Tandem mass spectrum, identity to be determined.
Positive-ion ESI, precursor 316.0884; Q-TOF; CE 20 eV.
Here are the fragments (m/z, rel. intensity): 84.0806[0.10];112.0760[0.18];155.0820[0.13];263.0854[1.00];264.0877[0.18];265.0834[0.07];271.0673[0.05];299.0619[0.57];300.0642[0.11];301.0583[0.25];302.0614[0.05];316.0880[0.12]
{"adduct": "[M+H]+", "formula": "C13H18ClN3O2S", "smiles": "NC(=O)N1CCCC(C(=O)NCCc2ccc(Cl)s2)C1", "name": "N3-[2-(5-chlorothiophen-2-yl)ethyl]piperidine-1,3-dicarboxamide"}
